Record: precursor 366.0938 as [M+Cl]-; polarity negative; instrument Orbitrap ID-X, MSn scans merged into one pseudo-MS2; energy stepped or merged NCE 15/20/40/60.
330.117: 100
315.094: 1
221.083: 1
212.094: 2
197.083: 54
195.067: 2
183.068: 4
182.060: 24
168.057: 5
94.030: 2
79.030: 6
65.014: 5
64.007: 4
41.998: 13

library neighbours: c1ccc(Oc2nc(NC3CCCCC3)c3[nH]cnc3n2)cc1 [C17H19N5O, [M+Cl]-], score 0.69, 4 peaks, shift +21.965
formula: C16H15F2N5O
smiles: Cn1nc(-c2ccccc2)c2c(NC(=O)C3CC3C(F)F)[nH]nc21
